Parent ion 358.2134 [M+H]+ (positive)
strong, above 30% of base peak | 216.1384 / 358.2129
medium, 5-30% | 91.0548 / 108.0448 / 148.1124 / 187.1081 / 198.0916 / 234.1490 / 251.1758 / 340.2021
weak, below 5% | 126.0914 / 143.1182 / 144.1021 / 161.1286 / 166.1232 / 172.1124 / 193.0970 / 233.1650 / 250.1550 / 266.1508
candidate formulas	C20H27N3O3 (+2.5 ppm), C17H31ClF3NO (+4.2 ppm), C15H28ClN7O (+4.9 ppm), C14H28N7O2P (+5.4 ppm); 41 CHNOPSFCl formulas within 10 ppm
formula	C20H27N3O3
fragments	340.2021 C20H26N3O2+; 251.1758 C14H23N2O2+; 234.1490 C14H20NO2+; 216.1384 C14H18NO+; 198.0916 C13H12NO+; 187.1081 C8H15N2O3+; 148.1124 C10H14N+; 108.0448 C6H6NO+
diagnostic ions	91.0548 = benzyl/tropylium
name	N-{[(3S,5R)-4-benzyl-3-(hydroxymethyl)-5-methylmorpholin-3-yl]methyl}-5-methyl-1H-pyrrole-3-carboxamide
smiles	Cc1cc(C(=O)NCC2(CO)COCC(C)N2Cc2ccccc2)c[nH]1
instrument	Bruker timsTOF Pro 2
collision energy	20 eV
ccs	185.1
